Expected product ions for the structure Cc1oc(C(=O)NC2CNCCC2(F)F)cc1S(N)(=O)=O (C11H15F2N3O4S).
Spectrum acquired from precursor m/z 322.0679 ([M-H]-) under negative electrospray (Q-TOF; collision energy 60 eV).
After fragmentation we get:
Peak m/z:
77.9655; 79.9814; 117.0409; 147.0697
Int.:
46; 100; 13; 11
